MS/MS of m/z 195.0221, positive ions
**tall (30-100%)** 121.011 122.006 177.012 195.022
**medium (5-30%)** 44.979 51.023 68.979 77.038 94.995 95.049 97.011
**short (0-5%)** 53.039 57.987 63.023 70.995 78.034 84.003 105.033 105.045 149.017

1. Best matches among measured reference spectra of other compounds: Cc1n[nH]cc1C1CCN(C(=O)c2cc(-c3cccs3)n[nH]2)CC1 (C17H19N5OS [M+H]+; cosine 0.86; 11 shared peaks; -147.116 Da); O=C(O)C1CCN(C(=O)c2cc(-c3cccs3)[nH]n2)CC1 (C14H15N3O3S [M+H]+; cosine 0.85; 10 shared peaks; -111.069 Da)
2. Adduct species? [M+H]+
3. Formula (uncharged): C8H6N2O2S
4. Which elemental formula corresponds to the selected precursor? C8H7N2O2S+
5. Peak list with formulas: 177.012 C8H5N2OS+; 84.003 C4H4S+
6. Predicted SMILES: O=C(O)c1cc(-c2cccs2)[nH]n1
7. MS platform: Orbitrap ID-X, MSn scans merged into one pseudo-MS2
8. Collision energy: NCE 15/20/40/45/60 merged
